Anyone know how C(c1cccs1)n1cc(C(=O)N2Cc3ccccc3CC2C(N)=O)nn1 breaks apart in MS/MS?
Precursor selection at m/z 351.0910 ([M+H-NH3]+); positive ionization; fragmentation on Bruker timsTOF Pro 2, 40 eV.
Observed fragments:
284.0802 24
172.1150 97
141.0725 97
126.0672 47
98.0605 52
97.0112 999
96.0821 102
91.0542 50
85.0648 156
